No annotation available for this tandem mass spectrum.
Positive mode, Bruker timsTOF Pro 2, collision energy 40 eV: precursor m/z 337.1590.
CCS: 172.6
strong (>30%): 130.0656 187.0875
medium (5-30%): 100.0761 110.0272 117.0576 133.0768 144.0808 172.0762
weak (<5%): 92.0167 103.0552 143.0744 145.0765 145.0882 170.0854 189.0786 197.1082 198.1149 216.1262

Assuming [M+H]+, subtracting the adduct gives 337.1590 - 1.0073 = 336.1517 Da for the neutral.
50 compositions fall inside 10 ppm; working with C17H24N2O3S (+2.9 ppm; RDBE 7).
Annotated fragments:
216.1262 C13H16N2O+, loss of C4H9O2S
187.0875 C11H11N2O+, loss of C6H14O2S
172.0762 C11H10NO+, loss of C6H15NO2S
144.0808 C10H10N+, loss of C7H15NO3S
130.0656 C9H8N+, loss of C8H17NO3S
117.0576 C8H7N+, loss of C9H18NO3S
110.0272 C2H8NO2S+, loss of C15H17NO
100.0761 C5H10NO+, loss of C12H15NO2S
92.0167 C2H6NOS+, loss of C15H19NO2
Likely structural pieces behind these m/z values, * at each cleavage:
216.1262 *CCNC(=O)CCn1ccc2ccccc21
187.0875 *NC(=O)CCn1ccc2ccccc21
172.0762 *C(=O)CCn1ccc2ccccc21
144.0808 *CCn1ccc2ccccc21
The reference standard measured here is 3-(1H-indol-1-yl)-N-[2-(2-methylpropane-2-sulfonyl)ethyl]propanamide, C17H24N2O3S, CC(C)(C)S(=O)(=O)CCNC(=O)CCn1ccc2ccccc21.
